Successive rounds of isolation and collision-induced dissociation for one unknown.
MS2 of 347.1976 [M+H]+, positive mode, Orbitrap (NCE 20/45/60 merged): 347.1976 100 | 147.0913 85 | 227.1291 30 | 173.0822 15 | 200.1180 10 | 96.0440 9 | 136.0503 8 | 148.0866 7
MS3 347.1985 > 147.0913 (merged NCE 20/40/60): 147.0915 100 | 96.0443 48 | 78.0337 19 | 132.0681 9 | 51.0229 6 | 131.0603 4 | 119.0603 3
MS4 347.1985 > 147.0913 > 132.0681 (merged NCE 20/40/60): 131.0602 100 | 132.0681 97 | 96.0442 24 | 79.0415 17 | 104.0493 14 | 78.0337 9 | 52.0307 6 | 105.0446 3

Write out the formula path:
C20H23N6+ -(C11H12N4)-> C9H11N2+ -(CH3)-> C8H8N2+
FORMULA: C20H22N6
NAME: 6-METHYL-3-(3-METHYLPHENYL)-5-[4-(PYRIDIN-2-YL)PIPERAZIN-1-YL]-1,2,4-TRIAZINE
SMILES: Cc1cccc(-c2nnc(C)c(N3CCN(c4ccccn4)CC3)n2)c1
